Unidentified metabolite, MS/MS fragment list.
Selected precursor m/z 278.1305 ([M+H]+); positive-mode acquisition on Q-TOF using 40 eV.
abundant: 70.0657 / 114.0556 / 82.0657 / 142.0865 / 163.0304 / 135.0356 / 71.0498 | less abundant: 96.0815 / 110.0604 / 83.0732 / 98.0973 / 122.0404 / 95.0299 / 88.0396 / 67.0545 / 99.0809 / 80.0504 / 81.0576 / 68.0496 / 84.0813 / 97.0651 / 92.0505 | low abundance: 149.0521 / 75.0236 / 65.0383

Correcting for [M+H]+, the parent compound comes out at 278.1305 - 1.0073 = 277.1232 Da.
For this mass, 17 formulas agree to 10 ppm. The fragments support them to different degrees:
C15H20NO2P +0.2 ppm, 93%
C14H16FN3O2 +2.1 ppm, 100%
C11H17F2N3O3 -2.1 ppm, 82%
C7H13F2N9O +7.6 ppm, 81%
C9H19N5O3S +8.5 ppm, 96%
The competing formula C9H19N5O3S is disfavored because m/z 95.0299, explained by C14H16FN3O2 as C6H4F+, is not a subformula ion of it.
In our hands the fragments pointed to C14H16FN3O2: +2.1 ppm, RDBE 8.
Interpretation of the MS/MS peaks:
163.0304 C8H4FN2O+, loss of C6H13NO
135.0356 C7H4FN2+, loss of C7H13NO2
82.0657 C5H8N+, loss of C9H9FN2O2
71.0498 C4H7O+, loss of C10H10FN3O
70.0657 C4H8N+, loss of C10H9FN2O2
Fragment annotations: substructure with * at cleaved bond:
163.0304 *c1nc(-c2ccc(F)cc2)no1
82.0657 *C1CCN(*)CC1
Final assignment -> 1-[3-(4-fluorophenyl)-1,2,4-oxadiazol-5-yl]-4-methoxypiperidine, C14H16FN3O2, c1cc(-c2noc(N3CCC(OC)CC3)n2)ccc1F
